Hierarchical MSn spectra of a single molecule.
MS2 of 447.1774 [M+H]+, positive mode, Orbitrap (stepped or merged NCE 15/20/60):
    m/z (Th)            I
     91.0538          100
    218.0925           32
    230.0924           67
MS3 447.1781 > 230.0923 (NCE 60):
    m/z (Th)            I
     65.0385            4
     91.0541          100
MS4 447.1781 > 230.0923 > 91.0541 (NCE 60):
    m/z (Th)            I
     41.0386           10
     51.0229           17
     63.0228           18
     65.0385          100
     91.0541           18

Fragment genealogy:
C23H23N6O4+ -(C11H11N3O2)-> C12H12N3O2+ -(C5H5N3O2)-> C7H7+
Formula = C23H22N6O4
Smiles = Nc1c(Cc2c(N)n(Cc3ccccc3)c(=O)[nH]c2=O)c(=O)[nH]c(=O)n1Cc1ccccc1
